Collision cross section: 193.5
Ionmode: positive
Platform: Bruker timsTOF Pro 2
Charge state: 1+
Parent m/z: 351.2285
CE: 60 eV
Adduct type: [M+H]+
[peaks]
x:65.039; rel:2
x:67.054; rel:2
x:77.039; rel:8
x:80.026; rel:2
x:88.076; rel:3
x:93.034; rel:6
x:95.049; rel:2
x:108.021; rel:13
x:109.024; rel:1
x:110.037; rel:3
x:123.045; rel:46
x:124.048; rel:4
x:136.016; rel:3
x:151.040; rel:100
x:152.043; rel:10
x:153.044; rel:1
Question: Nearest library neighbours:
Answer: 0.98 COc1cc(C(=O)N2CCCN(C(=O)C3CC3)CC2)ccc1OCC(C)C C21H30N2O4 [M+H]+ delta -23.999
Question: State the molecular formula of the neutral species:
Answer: C19H30N2O4
Question: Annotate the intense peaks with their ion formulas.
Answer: 151.040 C8H7O3+; 123.045 C7H7O2+; 93.034 C6H5O+; 77.039 C6H5+
Question: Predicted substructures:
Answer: amide, methoxy, tertiary amine, benzene ring, morpholine
Question: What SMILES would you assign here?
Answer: COc1cc(C(=O)NCC(C)(C)N2CCOCC2)ccc1OC(C)C
Question: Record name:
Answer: 3-methoxy-N-[2-methyl-2-(morpholin-4-yl)propyl]-4-(propan-2-yloxy)benzamide
